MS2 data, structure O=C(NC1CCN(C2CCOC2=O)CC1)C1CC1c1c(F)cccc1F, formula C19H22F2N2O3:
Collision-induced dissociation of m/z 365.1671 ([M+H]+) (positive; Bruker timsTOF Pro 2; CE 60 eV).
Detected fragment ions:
No.  m/e  RA  assignment
1  82.0656  0.03  C5H8N+
2  83.0734  0.03  C5H9N+
3  86.0606  0.04  C4H8NO+
4  94.0657  0.04
5  114.0556  0.14  C5H8NO2+
6  127.0357  1.00  C7H5F2+
7  133.0452  0.62  C9H6F+
8  140.0711  0.07  C7H10NO2+
9  151.0357  0.13  C9H5F2+
10  153.0513  0.35  C9H7F2+
11  181.0463  0.07  C10H7F2O+
Collision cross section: 187.3
